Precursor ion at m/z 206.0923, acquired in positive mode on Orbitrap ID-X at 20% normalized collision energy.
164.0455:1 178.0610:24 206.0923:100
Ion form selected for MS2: [M+H]+. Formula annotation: C10H11N3O2. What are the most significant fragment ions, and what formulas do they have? 178.0610 C8H8N3O2+. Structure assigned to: 1-ethyl-6-methyl-1H-pyrazolo[3,4-b]pyridine-4-carboxylic acid. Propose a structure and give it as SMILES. CCn1ncc2c(C(=O)O)cc(C)nc21.
